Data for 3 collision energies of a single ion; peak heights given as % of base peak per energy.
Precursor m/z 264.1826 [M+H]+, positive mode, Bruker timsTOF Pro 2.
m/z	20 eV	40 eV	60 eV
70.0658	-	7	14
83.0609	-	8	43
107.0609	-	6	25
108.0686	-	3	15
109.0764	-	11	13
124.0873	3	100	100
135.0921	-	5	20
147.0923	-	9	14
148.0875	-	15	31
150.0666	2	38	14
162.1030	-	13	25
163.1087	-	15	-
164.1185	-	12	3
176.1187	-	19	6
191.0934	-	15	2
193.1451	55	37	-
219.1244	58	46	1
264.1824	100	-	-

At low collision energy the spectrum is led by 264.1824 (C13H22N5O+); at high energy, 124.0873 (C6H10N3+) takes over.
Fragments: 219.1244 C11H15N4O+, 193.1451 C10H17N4+, 191.0934 C9H11N4O+, 176.1187 C10H14N3+, 164.1185 C9H14N3+, 162.1030 C9H12N3+, 148.0875 C8H10N3+, 147.0923 C9H11N2+
Formula: C13H21N5O
Smiles: CCNC(=O)N1CCC(Nc2cc(C)nc(C)n2)C1
